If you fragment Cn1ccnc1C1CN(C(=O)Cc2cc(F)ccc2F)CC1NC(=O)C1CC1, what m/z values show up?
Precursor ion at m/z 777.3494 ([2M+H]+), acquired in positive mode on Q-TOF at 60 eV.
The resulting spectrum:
150.104 (15), 174.103 (2), 217.147 (3), 218.129 (26), 235.158 (37), 304.126 (34), 389.178 (100)
